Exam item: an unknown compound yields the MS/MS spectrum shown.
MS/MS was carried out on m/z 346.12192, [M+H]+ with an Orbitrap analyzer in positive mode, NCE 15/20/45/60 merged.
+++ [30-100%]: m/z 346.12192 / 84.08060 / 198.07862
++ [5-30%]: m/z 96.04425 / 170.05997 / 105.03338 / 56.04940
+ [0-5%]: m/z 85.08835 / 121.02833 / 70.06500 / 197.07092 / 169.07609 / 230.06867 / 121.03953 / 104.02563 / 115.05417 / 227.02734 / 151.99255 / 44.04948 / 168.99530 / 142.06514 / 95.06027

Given [M+H]+, one obtains M = 346.12192 - 1.0073 = 345.1146 Da.
Of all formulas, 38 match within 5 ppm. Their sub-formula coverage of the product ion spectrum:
C17H19N3O3S -0.2 ppm, 100%
C15H13F2N7O -0.9 ppm, 95%
C11H20N7O2PS +2.8 ppm, 98%
C10H16FN9O2S +4.3 ppm, 99%
Fragment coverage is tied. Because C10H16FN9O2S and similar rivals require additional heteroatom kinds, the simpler C17H19N3O3S is chosen (-0.2 ppm; RDBE 10).
What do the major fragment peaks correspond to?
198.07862 C12H10N2O+, loss of C5H10NO2S
105.03338 C7H5O+, loss of C10H15N3O2S; benzoyl
85.08835 C5H11N+, loss of C12H9N2O3S
84.08060 C5H10N+, loss of C12H10N2O3S; tetrahydropyridinium (piperidine type)
56.04940 C3H6N+, loss of C14H14N2O3S
For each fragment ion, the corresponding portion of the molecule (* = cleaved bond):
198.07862 *c1cccc(C(=O)Nc2cccnc2)c1
105.03338 *C(=O)c1cccc(*)c1
85.08835 *N1CCCCC1
84.08060 *N1CCCCC1
Final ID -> O=C(Nc1cccnc1)c1cccc(S(=O)(=O)N2CCCCC2)c1 | C17H19N3O3S
